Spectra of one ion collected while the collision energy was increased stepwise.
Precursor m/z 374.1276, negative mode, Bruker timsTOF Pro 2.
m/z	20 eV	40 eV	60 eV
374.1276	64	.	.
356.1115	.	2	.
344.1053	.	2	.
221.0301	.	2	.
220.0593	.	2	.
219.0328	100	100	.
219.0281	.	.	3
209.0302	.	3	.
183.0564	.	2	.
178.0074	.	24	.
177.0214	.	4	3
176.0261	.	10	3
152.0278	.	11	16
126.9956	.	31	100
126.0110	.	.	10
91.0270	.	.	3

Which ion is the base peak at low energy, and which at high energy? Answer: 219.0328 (C11H8ClN2O-) and 126.9956 (C6H4ClO-), respectively.
ADDUCT: [M-H]-
FRAGMENTS: 219.0328 C11H8ClN2O-; 126.9956 C6H4ClO-
FORMULA: C19H22ClN3O3
SMILES: c1cccc(Oc2cc(NC(=O)N3CCCC3(CC)CO)ccn2)c1Cl
